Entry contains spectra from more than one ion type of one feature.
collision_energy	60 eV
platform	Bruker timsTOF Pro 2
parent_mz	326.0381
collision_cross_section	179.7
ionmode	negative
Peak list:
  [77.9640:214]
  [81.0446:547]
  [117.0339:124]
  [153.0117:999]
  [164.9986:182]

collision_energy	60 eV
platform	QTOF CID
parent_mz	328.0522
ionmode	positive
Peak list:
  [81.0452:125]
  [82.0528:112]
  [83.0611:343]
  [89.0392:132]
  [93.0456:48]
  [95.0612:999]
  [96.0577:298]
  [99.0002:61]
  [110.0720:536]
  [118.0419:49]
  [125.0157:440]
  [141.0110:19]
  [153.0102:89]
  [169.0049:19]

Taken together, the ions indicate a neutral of 327.0454 from 326.0381 as [M-H]-; 327.0449 from 328.0522 as [M+H]+.
{"formula": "C13H14ClN3O3S", "fragments": "from the [M-H]- precursor, 153.0117 C8H6ClO-, 117.0339 C8H5O-, 81.0446 C4H5N2-, 77.9640 NO2S-", "smiles": "Cn1nccc1CNS(=O)(=O)c1cc(Cl)cc2c1OCC2"}
